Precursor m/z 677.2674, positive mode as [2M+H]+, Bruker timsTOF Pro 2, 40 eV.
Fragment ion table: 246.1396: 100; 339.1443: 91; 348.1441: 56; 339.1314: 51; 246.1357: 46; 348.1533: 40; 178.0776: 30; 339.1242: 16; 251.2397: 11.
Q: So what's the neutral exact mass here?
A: 338.1300
Q: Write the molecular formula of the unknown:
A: C16H22N2O4S
Q: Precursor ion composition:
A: C32H45N4O8S2+
Q: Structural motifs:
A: amide, methoxy, aniline nitrogen, sulfonamide, benzene ring
Q: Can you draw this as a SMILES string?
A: CCS(=O)(=O)Nc1ccc(NC(=O)CC2C=CCC2)cc1OC
